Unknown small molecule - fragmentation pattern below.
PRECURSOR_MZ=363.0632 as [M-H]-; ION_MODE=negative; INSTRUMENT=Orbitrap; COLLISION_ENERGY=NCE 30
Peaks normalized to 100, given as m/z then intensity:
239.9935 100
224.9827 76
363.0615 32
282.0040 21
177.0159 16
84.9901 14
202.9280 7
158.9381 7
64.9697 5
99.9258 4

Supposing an [M-H]- ion, M works out to 363.0632 + 1.0073 = 364.0705 Da.
80 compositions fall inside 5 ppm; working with C14H15F3N2O4S (0.0 ppm; RDBE 7).
How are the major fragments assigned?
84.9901 CF3O-, loss of C13H14N2O3S
64.9697 HO2S-, loss of C14H13F3N2O2
Fragment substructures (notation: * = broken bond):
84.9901 *OC(F)(F)F
Candidate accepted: c1cc(OC(F)(F)F)ccc1S(=O)(=O)NCC(O)c1cccn1C, C14H15F3N2O4S.
